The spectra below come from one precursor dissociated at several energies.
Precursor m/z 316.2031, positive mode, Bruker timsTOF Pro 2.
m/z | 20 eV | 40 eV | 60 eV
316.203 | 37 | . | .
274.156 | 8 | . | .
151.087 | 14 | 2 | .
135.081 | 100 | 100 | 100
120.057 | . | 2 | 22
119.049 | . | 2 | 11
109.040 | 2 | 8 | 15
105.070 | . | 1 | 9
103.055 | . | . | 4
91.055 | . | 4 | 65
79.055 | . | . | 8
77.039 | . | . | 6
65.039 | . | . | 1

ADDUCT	[M+H]+
FRAGMENTS	151.087 C8H11N2O+, 135.081 C9H11O+, 120.057 C6H6N3+, 119.049 C8H7O+, 109.040 C5H5N2O+, 91.055 C7H7+
FORMULA	C18H25N3O2
SMILES	COc1ccc(CN(C)C(=O)c2cn(C(C)C)nc2C)cc1C
